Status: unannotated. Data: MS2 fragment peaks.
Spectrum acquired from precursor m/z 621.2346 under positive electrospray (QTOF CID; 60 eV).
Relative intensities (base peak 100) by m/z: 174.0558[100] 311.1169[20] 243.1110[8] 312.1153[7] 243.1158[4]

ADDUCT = [2M+H]+
NEUTRAL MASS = 310.1129
FORMULA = C15H16F2N2O3
GROUPS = amide; lactam; benzene ring; pyrrolidine
SMILES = O=C1CCc2cc(C(=O)N3CCC(OC(F)F)C3)ccc2N1
